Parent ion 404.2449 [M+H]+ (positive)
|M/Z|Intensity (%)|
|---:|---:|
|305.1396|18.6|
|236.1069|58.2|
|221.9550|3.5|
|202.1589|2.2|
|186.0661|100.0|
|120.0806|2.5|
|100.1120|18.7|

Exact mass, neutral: 403.2372
Which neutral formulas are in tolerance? C21H38FNOS2 (-0.6 ppm), C24H29N5O (+1.0 ppm), C16H30F5N5O (+1.4 ppm), C15H35ClFN5O4 (+3.6 ppm), C18H31F2N5O3 (-4.6 ppm); 27 CHNOPSFCl formulas within 5 ppm
State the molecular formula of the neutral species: C24H29N5O
What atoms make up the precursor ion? C24H30N5O+
Fragment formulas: 305.1396 C18H17N4O+, 236.1069 C16H14NO+, 186.0661 C10H8N3O+, 100.1120 C6H14N+
Proposed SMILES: c1ccc(C(=O)NCC(c2ccccc2)N2CCC(C)CC2)c(Cn2cncn2)c1
Which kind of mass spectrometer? Orbitrap ID-X
CE: NCE 30
